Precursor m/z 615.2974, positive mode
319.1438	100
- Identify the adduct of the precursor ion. [2M+Na]+
- So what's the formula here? C15H21FN2O3
- Which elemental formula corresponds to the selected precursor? C30H42F2N4NaO6+
- Instrument: Bruker timsTOF Pro 2
- Collision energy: stepped 20/40/60 eV
- CCS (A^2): 231.9
